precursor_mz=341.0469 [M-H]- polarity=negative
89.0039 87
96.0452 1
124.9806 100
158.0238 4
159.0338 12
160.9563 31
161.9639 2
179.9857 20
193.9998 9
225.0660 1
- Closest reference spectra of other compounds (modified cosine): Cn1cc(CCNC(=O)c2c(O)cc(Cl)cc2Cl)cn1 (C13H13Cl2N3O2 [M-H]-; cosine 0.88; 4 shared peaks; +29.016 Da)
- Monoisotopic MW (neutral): 342.0538
- Which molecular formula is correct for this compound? C15H16Cl2N2O3
- What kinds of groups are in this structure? amide; phenol; benzene ring; aryl chloride
- Report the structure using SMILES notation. Cc1noc(C)c1CC(C)NC(=O)c1c(O)cc(Cl)cc1Cl
- Common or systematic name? 2,4-dichloro-N-[1-(3,5-dimethyl-1,2-oxazol-4-yl)propan-2-yl]-6-hydroxybenzamide
- MS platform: Bruker timsTOF Pro 2
- CE: 60 eV
- Collision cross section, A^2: 177.8
